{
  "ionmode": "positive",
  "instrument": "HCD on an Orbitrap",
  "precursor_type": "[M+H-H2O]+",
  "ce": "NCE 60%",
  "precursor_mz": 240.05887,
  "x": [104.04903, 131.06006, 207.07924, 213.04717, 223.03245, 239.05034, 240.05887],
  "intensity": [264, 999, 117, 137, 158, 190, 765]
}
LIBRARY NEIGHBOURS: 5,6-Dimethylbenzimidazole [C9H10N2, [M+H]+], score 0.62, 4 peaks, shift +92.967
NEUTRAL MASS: 257.0623
FORMULA: C13H11N3OS
RDBE: 10
GROUPS: benzene ring, thiophene, imidazole
NAME: (1Z)-2-(1H-benzimidazol-2-yl)-1-thien-2-ylethanone oxime
SMILES: c1cccc2nc(CC(=NO)c3cccs3)[nH]c12
